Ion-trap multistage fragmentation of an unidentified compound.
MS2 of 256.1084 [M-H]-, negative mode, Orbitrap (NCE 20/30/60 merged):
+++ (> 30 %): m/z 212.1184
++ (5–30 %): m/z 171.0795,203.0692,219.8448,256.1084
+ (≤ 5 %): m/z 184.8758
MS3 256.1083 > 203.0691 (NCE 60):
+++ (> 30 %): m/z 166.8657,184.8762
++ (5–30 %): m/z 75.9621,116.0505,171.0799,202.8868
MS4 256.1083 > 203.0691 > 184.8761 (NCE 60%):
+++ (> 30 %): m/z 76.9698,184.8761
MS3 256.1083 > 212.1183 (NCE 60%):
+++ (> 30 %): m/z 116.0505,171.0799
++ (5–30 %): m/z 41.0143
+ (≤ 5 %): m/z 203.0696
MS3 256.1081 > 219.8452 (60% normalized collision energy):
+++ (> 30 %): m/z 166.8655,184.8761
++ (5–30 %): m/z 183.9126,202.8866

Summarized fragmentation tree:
C14H14N3O2- -(CO2)-> C13H14N3-
What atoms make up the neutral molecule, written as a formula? C14H15N3O2. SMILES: Cc1cccc(-c2nnc3n2CC(C(=O)O)CC3)c1. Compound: 3-(3-methylphenyl)-5H,6H,7H,8H-[1,2,4]triazolo[4,3-a]pyridine-6-carboxylic acid.
